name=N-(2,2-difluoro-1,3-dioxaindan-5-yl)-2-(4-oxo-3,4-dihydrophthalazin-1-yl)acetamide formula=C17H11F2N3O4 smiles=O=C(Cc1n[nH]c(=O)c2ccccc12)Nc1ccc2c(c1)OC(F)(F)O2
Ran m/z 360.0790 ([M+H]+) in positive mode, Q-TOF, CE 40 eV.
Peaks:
Product m/z = 77.0382 103.0549 131.0500 131.0605 159.0564 187.0492
rel. int. = 3 23 6 3 100 4
ion = [C6H5+] - - [C8H7N2+] - [C10H7N2O2+]
Collision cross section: 178.1
